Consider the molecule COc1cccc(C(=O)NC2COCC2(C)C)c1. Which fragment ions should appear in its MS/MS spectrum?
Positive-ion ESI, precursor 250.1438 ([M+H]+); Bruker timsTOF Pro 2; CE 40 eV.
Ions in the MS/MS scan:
mass/charge	Rel. Int.	Annotation
77.039	0.504	C6H5+
79.055	0.071	C6H7+
92.026	0.216	C6H4O+
94.042	0.044	C6H6O+
107.050	0.870	C7H7O+
109.065	0.082	C7H9O+
134.060	0.152	C8H8NO+
135.044	1.000	C8H7O2+
